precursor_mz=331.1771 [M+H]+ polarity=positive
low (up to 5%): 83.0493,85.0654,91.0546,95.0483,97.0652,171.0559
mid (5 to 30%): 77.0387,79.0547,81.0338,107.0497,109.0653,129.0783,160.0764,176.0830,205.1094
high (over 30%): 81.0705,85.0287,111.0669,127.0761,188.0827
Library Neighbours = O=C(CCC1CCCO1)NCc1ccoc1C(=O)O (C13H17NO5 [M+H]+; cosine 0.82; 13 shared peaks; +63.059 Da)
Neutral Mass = 330.1692
Formula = C17H22N4O3
Fragments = 188.0827 C10H10N3O+, 127.0761 C7H11O2+, 111.0669 C4H7N4+, 85.0287 C4H5O2+, 81.0705 C6H9+
Smiles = O=C(CCC1CCCO1)NCc1nc(COc2ccccc2)n[nH]1
Instrument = Bruker timsTOF Pro 2
Collision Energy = 40 eV
Ccs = 186.5
